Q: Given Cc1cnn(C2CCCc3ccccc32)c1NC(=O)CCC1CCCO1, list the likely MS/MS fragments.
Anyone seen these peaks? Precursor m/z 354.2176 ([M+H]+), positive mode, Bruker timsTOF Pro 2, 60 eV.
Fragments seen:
# | m/z | intensité [%] | attribution
1 | 131.0863 | 100 | C10H11+
2 | 91.0550 | 88 | C7H7+
3 | 98.0713 | 56 | C4H8N3+
4 | 85.0292 | 48 | C4H5O2+
5 | 81.0699 | 29 | C6H9+
6 | 116.0618 | 19 | C9H8+
7 | 129.0710 | 16 | C10H9+
8 | 79.0554 | 15 | C6H7+
9 | 127.0758 | 15 | C7H11O2+
10 | 109.0649 | 11 | C7H9O+
11 | 124.0501 | 5 | C5H6N3O+
12 | 108.0574 | 3 | C5H6N3+
